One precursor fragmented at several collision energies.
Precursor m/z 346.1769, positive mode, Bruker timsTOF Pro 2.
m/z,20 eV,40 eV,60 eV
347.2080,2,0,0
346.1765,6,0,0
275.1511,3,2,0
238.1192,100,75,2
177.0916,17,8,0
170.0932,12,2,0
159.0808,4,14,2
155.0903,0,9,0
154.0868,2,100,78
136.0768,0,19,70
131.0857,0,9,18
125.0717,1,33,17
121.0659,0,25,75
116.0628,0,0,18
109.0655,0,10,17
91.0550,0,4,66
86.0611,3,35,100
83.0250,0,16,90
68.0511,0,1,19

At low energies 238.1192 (C11H16N3O3+) dominates the spectrum; 86.0611 (C4H8NO+) does so at high energies.
{"adduct": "[M+H]+", "fragments": "238.1192 C11H16N3O3+, 177.0916 C11H13O2+, 170.0932 C7H12N3O2+, 159.0808 C11H11O+, 154.0868 C8H12NO2+, 136.0768 C8H10NO+, 131.0857 C10H11+, 125.0717 C6H9N2O+", "formula": "C18H23N3O4", "smiles": "Cc1cccc(OCCCC(=O)N2CC(O)CC2c2nc(C)no2)c1"}
